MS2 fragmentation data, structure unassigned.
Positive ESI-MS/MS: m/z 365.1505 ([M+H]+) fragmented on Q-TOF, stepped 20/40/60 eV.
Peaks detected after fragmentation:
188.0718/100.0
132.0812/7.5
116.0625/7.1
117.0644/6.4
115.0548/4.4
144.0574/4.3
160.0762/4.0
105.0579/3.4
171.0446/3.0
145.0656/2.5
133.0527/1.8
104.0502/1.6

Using [M+H]+, the arithmetic 365.1505 - 1.0073 gives 364.1432 Da for M.
Exam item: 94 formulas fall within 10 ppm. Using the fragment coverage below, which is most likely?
C18H21FN2O5 -0.6 ppm, 96%
C14H20N8O2S +0.6 ppm, 96%
C12H22FN6O4P +2.2 ppm, 94%
C11H21FN8O3S -2.5 ppm, 94%
C21H20N2O4 +2.5 ppm, 96%
Coverage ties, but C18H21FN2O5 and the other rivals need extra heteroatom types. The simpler C21H20N2O4 is right (+2.5 ppm; RDBE 13).
Assign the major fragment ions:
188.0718 C11H10NO2+, loss of C10H11NO2
144.0574 C10H8O+, loss of C11H13N2O3
132.0812 C9H10N+, loss of C12H11NO4
116.0625 C9H8+, loss of C12H13N2O4
115.0548 C9H7+, loss of C12H14N2O4
Parts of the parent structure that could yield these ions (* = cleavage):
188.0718 *C(=O)c1ccc2c(c1)CCCC(=O)N2
132.0812 *C1c2ccccc2CCN1*
Which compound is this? 2-(2-oxo-2,3,4,5-tetrahydro-1H-1-benzazepine-7-carbonyl)-1,2,3,4-tetrahydroisoquinoline-1-carboxylic acid, C21H20N2O4, SMILES O=C1CCCc2cc(C(=O)N3CCc4ccccc4C3C(=O)O)ccc2N1.
